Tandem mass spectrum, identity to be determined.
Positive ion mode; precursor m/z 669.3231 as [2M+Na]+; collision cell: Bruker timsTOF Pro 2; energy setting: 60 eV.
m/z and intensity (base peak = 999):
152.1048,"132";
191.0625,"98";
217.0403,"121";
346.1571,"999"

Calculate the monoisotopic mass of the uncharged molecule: 323.1667. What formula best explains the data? C16H25N3O2S. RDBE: 6. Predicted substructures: methoxy, urea, thiazole. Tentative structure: COCC1(CNC(=O)NC(c2ncc(C)s2)C2CC2)CCC1. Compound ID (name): 1-[cyclopropyl(5-methyl-1,3-thiazol-2-yl)methyl]-3-{[1-(methoxymethyl)cyclobutyl]methyl}urea.
